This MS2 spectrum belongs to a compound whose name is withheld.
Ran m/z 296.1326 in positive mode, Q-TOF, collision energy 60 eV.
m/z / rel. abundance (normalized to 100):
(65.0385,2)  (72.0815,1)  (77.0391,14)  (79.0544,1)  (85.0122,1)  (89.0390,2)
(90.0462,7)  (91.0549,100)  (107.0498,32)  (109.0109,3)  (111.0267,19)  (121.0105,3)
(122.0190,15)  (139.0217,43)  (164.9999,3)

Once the [M+H]+ adduct is accounted for, M = 296.1326 - 1.0073 = 295.1253 Da.
How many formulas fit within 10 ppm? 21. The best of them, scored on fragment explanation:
C15H21NO3S +3.8 ppm, 98%
C9H22N5O2PS +7.3 ppm, 97%
C10H19F2N5OS -8.5 ppm, 96%
C8H18FN7O2S +9.0 ppm, 98%
Rather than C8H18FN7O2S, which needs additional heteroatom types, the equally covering C15H21NO3S is selected (+3.8 ppm, RDBE 6).
How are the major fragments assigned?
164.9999 C8H5O2S+, loss of C7H17NO
139.0217 C7H7OS+, loss of C8H15NO2
122.0190 C7H6S+, loss of C8H16NO3
121.0105 C7H5S+, loss of C8H17NO3
111.0267 C6H7S+, loss of C9H15NO3
91.0549 C7H7+, loss of C8H15NO3S; benzyl/tropylium
90.0462 C7H6+, loss of C8H16NO3S
77.0391 C6H5+, loss of C9H17NO3S; phenyl
For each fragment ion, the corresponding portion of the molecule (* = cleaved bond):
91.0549 *Cc1ccc(*)cc1
90.0462 *Cc1ccc(*)cc1
77.0391 *c1ccc(*)cc1
These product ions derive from C=CC(C)NC(=O)Cc1ccc(S(=O)(=O)C(C)C)cc1, molecular formula C15H21NO3S.
